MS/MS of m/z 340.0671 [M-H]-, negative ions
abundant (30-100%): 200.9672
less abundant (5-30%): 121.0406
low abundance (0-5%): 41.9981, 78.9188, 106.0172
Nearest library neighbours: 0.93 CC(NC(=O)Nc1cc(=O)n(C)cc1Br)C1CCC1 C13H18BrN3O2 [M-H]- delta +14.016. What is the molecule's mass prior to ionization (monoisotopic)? 341.0739. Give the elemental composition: C14H20BrN3O2. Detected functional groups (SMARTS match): urea; pyridine; aryl bromide. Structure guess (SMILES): CC(C)C1(CNC(=O)Nc2cc(=O)n(C)cc2Br)CC1. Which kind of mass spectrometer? Orbitrap ID-X. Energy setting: NCE 30.
